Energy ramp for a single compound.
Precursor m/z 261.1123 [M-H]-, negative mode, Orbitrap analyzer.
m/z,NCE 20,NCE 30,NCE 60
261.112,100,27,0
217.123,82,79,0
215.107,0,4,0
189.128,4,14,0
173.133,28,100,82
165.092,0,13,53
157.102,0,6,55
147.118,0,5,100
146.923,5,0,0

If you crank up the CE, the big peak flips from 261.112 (C15H17O4-) to 147.118 (C11H15-).
Fragment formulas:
217.123 C14H17O2-, 189.128 C13H17O-, 173.133 C13H17-, 165.092 C10H13O2-, 157.102 C12H13-, 147.118 C11H15-
What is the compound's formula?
C15H18O4
Q: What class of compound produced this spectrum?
Terpene lactones
Deduced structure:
C=C1C(=O)OCC2C(C(=O)O)=CC3CC(C)(C)CC132
Any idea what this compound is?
pentalenolactone E
